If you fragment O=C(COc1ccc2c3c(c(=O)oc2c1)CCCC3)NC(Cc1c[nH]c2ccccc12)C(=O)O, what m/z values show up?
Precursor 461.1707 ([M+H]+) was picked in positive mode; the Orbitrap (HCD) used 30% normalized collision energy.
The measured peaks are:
72.081 38
130.065 100 C9H8N+
159.092 13 C10H11N2+
170.060 10 C11H8NO+
171.092 19 C11H11N2+
188.070 67 C11H10NO2+
200.094 11 C12H12N2O+
215.025 26
217.097 71 C12H13N2O2+
245.092 74 C13H13N2O3+
274.107 11 C15H16NO4+
415.165 51 C25H23N2O4+
